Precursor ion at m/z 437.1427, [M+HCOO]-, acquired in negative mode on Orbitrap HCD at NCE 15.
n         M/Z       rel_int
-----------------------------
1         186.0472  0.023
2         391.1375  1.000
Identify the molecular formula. C22H18F2N4O. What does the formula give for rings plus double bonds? 15. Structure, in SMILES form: N#Cc1cnc2ccc(F)cc2c1N1CCC(C(=O)Nc2ccc(F)cc2)CC1. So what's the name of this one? 1-(3-cyano-6-fluoroquinolin-4-yl)-N-(4-fluorophenyl)piperidine-4-carboxamide.
